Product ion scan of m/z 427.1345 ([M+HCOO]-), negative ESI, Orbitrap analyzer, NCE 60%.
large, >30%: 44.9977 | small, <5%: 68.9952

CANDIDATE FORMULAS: C18H23FN2O4S (+0.1 ppm), C13H26F3O7P (-1.4 ppm), C21H19F5O (+1.8 ppm), C19H19FN6S (-3.4 ppm); 66 CHNOPSFCl formulas within 5 ppm
FORMULA: C18H23FN2O4S
PRECURSOR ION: C19H24FN2O6S-
SMILES: CS(=O)(=O)CC1CCCN(C(=O)C2CC(=O)N(c3cccc(F)c3)C2)C1
